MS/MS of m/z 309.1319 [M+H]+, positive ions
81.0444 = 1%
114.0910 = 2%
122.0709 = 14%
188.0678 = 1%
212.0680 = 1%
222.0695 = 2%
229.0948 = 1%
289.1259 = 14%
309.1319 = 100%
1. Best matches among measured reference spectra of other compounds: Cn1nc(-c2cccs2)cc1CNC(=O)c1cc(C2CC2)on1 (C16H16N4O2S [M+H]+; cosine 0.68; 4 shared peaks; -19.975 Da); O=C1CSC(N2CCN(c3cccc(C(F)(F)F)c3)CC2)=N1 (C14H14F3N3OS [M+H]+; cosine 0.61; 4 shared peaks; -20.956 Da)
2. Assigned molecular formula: C15H15F3N4
3. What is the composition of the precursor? C15H16F3N4+
4. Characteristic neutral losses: FH (hydrogen fluoride) to 289.1259
5. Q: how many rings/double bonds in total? 9
6. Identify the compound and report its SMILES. FC(F)(F)c1cccc(N2CCN(c3cnccn3)CC2)c1
7. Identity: 2-{4-[3-(trifluoromethyl)phenyl]piperazin-1-yl}pyrazine
8. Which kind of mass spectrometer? Orbitrap ID-X
9. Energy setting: NCE 20
